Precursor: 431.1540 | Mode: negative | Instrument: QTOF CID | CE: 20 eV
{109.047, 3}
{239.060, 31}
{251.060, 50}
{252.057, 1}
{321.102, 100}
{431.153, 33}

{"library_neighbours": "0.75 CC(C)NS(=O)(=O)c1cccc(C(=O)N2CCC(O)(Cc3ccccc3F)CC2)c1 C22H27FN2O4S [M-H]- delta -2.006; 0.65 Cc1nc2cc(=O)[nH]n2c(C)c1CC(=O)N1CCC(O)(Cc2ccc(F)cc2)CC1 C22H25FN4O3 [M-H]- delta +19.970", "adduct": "[M-H]-", "formula": "C23H26ClFN2O3", "fragments": "321.102 C16H18ClN2O3-", "smiles": "c1cc(Cl)ccc1C1OCCC1NC(=O)N1CCC(O)(Cc2ccc(F)cc2)CC1", "name": "rac-N-[(2R,3S)-2-(4-chlorophenyl)oxolan-3-yl]-4-[(4-fluorophenyl)methyl]-4-hydroxypiperidine-1-carboxamide"}
